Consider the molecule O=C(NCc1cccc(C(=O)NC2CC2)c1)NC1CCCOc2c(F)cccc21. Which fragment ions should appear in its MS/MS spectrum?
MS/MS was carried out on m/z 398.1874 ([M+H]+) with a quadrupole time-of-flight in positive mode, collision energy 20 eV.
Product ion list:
**strong (above 30% of base peak)** 234.125, 218.100, 177.066 [C9H9N2O2+], 165.073 [C10H10FO+]
**medium (5-30%)** 341.129 [C19H18FN2O3+], 235.122, 217.098, 175.096, 161.045 [C9H7NO2+], 160.052, 160.040, 145.067
CCS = 195.7
